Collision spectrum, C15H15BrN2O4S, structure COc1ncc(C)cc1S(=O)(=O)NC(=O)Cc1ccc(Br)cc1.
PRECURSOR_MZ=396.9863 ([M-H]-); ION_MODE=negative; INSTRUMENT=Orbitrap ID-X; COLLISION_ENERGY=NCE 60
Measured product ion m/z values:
78.9183	100
122.0480	21
41.9980	16
201.0331	9
77.9650	8
123.0320	7
79.9806	4
92.0500	2
95.0371	2
